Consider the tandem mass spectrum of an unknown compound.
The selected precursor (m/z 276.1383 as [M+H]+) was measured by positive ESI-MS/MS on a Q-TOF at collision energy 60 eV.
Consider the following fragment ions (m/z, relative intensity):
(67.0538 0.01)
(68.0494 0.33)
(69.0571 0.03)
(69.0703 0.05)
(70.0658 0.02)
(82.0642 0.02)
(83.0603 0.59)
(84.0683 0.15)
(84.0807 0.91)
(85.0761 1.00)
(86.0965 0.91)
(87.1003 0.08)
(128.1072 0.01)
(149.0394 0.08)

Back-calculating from [M+H]+, 276.1383 - 1.0073 yields a neutral mass of 275.1310 Da.
Candidates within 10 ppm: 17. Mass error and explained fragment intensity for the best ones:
C11H19ClFN5 -1.0 ppm, 98%
C9H15F2N7O +1.5 ppm, 96%
C11H21N3O3S +2.4 ppm, 98%
C12H14FN7 +5.6 ppm, 96%
C9H18FN7S -6.6 ppm, 96%
Both C11H21N3O3S and C11H19ClFN5 annotate the same product ions, yet the formula is C11H21N3O3S (+2.4 ppm, RDBE 3).
Fragments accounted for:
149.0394 C4H9N2O2S+, loss of C7H13NO
86.0965 C5H12N+, loss of C6H10N2O3S
85.0761 C4H9N2+, loss of C7H13NO3S
84.0807 C5H10N+, loss of C6H12N2O3S; tetrahydropyridinium (piperidine type)
84.0683 C4H8N2+, loss of C7H14NO3S
83.0603 C4H7N2+, loss of C7H15NO3S
68.0494 C4H6N+, loss of C7H16N2O3S
It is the C11H21N3O3S compound drawn as CC(=O)N1CCN(S(=O)(=O)N2CCCCC2)CC1.
